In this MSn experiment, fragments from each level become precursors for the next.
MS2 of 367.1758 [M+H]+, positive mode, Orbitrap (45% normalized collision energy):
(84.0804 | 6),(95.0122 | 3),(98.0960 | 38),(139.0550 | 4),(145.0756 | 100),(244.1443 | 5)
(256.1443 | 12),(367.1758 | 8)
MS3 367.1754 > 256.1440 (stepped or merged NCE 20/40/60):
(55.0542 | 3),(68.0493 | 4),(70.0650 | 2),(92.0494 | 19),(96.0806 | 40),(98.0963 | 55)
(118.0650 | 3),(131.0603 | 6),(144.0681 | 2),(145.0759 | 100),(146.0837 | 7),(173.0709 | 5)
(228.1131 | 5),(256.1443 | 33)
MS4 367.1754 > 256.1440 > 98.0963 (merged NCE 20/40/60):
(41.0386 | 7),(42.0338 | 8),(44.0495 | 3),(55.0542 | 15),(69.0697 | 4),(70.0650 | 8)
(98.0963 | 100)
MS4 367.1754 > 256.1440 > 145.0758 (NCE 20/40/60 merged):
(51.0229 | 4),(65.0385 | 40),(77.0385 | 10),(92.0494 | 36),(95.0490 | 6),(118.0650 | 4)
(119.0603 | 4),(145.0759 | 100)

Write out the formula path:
C20H23N4O3+ -(C5H5NO2)-> C15H18N3O+ -(C9H6N2O)-> C6H12N+
C20H23N4O3+ -(C5H5NO2)-> C15H18N3O+ -(C6H9NO)-> C9H9N2+
{"formula": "C20H22N4O3", "smiles": "C1CCCCN1C(=O)Cn1c(CNC(=O)c2ccco2)nc2ccccc21"}
